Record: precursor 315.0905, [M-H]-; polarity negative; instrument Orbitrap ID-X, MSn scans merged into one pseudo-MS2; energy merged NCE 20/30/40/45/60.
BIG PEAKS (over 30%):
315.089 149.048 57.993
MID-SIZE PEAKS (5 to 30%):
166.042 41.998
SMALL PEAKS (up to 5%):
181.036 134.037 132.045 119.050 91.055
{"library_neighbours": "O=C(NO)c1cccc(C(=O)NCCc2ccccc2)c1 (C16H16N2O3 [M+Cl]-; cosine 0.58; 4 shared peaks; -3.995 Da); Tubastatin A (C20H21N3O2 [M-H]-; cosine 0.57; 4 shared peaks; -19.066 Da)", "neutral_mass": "316.0979", "formula": "C17H17ClN2O2", "smiles": "O=C(NO)c1ccc(CN2CCCc3cc(Cl)ccc32)cc1"}
